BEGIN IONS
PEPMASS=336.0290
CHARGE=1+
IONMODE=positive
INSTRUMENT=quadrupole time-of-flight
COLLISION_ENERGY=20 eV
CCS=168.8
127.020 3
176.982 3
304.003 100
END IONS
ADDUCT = [M+H]+
NEUTRAL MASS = 335.0210
FORMULA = C11H11F2N3O3S2
FRAGMENTS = 304.003 C10H8F2N3O2S2+
GROUPS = methoxy, sulfonamide, benzene ring, aryl fluoride
SMILES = c1(S(=O)(=O)Nc2nc(C(C)OC)ns2)ccc(F)c(F)c1
